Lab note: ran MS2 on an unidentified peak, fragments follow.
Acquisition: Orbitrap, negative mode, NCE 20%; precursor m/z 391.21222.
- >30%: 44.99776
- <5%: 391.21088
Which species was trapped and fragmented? [M+HCOO]-
Which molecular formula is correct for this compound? C21H30O4
Library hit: Corticosterone
Tentative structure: CC12CCC(=O)C=C1CCC1C2C(O)CC2(C)C(C(=O)CO)CCC12
Family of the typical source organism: Hominidae
